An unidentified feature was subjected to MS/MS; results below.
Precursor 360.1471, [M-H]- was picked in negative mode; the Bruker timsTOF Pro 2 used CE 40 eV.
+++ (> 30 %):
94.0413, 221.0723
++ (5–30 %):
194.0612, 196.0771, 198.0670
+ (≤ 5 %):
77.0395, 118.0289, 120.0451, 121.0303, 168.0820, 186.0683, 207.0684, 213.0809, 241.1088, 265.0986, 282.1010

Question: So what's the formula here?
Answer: C20H19N5O2
Question: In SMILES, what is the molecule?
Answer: c1ccc(NC(=O)c2ccccc2)c(C(=O)NCCNc2ncccn2)c1
Question: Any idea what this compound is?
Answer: 2-benzamido-N-{2-[(pyrimidin-2-yl)amino]ethyl}benzamide
